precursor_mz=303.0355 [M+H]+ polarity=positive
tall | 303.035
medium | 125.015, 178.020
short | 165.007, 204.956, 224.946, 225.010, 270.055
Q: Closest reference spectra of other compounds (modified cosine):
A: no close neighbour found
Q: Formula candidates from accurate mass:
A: C12H14O5S2 (-0.1 ppm), C15H11ClN2OS (+0.5 ppm), C11H14Cl2F2O3 (-1.9 ppm), C13H7FN4O2S (+2.8 ppm), C11H9F2N2O4P (+4.7 ppm); 34 CHNOPSFCl formulas within 5 ppm
Q: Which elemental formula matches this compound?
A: C15H11ClN2OS
Q: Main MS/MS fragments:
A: 178.020 C8H6N2OS+; 125.015 C7H6Cl+
Q: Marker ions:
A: 125.015 = chlorobenzyl
Q: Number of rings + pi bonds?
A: 11
Q: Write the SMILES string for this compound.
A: O=c1c2ccccc2[nH]c(=S)n1Cc1ccccc1Cl
Q: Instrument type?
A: Orbitrap ID-X
Q: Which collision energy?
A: NCE 20%
